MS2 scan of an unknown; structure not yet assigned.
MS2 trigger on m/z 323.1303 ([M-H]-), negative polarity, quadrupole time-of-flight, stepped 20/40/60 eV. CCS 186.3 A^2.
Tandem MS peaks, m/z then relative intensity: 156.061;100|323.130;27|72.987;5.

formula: C13H20N6O2S
smiles: c1(C(C)(C)NC(=O)Nc2nnc(C(C)(C)C)s2)nc(C)no1
